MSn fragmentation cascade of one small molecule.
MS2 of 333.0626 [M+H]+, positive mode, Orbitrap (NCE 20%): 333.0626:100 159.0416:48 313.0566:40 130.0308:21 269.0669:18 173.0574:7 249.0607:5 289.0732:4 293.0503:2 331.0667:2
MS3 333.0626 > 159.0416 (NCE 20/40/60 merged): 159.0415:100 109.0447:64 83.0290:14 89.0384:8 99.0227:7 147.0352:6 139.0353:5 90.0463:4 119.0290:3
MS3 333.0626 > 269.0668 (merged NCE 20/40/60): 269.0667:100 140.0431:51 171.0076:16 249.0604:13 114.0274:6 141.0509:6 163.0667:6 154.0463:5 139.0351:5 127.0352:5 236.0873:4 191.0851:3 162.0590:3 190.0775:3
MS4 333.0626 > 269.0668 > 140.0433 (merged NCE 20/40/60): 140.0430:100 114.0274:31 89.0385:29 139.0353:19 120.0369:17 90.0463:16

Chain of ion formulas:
C12H12F3N4O2S+ -(C4H6N4O2S)-> C8H6F3+
C12H12F3N4O2S+ -(CHFO2)-> C11H11F2N4S+ -(C3H5N4S)-> C8H6F2+
Question: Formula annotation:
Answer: C12H11F3N4O2S
Question: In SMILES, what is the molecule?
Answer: FC(F)(F)c1cccc(CSc2n[nH]c(NC(=O)OC)n2)c1
